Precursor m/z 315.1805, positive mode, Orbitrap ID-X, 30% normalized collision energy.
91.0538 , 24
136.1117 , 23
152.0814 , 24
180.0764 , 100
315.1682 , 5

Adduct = [M+H]+
Formula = C17H22N4O2
Precursor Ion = C17H23N4O2+
Smiles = CCc1cc(=O)n(CC(=O)N(CC)Cc2ccccc2)c(N)n1
